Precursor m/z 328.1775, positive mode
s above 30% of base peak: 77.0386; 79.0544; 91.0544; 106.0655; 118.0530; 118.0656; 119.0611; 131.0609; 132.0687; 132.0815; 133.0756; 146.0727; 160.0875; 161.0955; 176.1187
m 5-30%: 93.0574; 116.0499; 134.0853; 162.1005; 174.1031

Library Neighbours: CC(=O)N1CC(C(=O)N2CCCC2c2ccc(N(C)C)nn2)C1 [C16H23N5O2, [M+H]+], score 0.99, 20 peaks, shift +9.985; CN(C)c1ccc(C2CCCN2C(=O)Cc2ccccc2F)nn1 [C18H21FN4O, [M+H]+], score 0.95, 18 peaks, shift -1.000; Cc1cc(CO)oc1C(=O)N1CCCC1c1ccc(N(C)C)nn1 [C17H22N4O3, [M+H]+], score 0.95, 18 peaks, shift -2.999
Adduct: [M+H]+
Formula: C17H21N5O2
Smiles: c1(C2CCCN2C(=O)c2ocnc2C2CC2)ccc(N(C)C)nn1
Name: 6-[1-(4-cyclopropyl-1,3-oxazole-5-carbonyl)pyrrolidin-2-yl]-N,N-dimethylpyridazin-3-amine
Instrument: Bruker timsTOF Pro 2
Collision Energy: 60 eV
Ccs: 180.5
